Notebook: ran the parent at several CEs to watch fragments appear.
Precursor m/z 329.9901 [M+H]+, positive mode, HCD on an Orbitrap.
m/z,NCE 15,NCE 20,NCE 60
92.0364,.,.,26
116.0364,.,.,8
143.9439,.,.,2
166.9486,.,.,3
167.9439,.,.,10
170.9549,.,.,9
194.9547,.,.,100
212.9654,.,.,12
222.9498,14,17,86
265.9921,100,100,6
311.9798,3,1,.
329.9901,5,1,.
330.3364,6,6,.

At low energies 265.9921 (C10H9BrN3O+) dominates the spectrum; 194.9547 (C7H4BrN2+) does so at high energies.
- What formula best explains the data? C11H12BrN3O2S
- SMILES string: C[S+]([O-])CCNC(=O)c1ccc2c(Br)cnn2c1
